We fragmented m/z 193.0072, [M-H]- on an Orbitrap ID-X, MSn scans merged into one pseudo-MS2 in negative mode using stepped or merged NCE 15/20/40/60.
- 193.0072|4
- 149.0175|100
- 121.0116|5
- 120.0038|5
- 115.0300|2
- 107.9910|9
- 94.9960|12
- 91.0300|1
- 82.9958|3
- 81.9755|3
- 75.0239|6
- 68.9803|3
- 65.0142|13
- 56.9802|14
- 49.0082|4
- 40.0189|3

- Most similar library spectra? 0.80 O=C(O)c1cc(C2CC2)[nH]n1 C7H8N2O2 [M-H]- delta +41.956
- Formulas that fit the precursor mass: C6H8FO4P (+0.3 ppm), C7H8ClFO3 (-0.6 ppm), C8H6N2O2S (-2.7 ppm), C5H4F2N2O4 (+2.9 ppm)
- Predicted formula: C8H6N2O2S
- Name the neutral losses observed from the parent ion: CO2 (carbon dioxide) to 149.0175
- Candidate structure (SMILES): O=C(O)c1cc(-c2cccs2)[nH]n1
